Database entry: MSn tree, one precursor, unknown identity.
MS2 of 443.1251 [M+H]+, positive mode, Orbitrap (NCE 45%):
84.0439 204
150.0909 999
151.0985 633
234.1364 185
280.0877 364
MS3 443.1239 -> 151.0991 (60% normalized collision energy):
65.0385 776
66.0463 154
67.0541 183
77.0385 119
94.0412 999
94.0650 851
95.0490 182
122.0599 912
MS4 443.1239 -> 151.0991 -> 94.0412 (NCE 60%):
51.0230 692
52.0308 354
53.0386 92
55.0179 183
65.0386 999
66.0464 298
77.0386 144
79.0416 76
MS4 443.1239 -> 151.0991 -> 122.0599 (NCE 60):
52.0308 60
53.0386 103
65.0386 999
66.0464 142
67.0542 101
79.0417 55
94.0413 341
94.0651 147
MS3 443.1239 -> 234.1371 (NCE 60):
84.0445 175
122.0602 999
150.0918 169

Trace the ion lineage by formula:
C20H22F3N2O4S+ -(C11H9F3NO3S)-> C9H13NO+ -(C3H7N)-> C6H6O+
C20H22F3N2O4S+ -(C11H9F3NO3S)-> C9H13NO+ -(C2H5)-> C7H8NO+
Molecular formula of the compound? C20H21F3N2O4S
Annotation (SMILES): CCOc1ccc(N2CC(CNS(=O)(=O)c3ccccc3C(F)(F)F)CC2=O)cc1
